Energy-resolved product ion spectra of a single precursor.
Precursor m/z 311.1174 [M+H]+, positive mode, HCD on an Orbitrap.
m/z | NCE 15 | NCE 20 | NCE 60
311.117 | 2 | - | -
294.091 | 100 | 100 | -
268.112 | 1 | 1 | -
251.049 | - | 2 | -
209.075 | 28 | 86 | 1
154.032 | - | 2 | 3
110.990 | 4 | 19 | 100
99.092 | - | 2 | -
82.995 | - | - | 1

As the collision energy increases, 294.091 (C13H16N3O3S+) gives way to 110.990 (C5H3OS+) as the dominant ion.
{"fragments": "294.091 C13H16N3O3S+; 209.075 C10H13N2OS+; 110.990 C5H3OS+", "formula": "C13H18N4O3S", "smiles": "NC(=O)NC(=O)CCN1CCN(C(=O)c2ccsc2)CC1"}
